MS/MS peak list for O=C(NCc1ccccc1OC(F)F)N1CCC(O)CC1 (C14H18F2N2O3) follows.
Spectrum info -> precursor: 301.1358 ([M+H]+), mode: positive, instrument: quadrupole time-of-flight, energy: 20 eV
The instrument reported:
{"peaks": [[84.081, 334, "C5H10N+"], [102.092, 386, "C5H12NO+"], [110.060, 21, "C6H8NO+"], [128.071, 1000, "C6H10NO2+"], [132.082, 21], [134.061, 930, "C8H8NO+"], [157.046, 81, "C8H7F2O+"], [281.130, 164, "C14H18FN2O3+"], [301.137, 514, "C14H19F2N2O3+"]]}
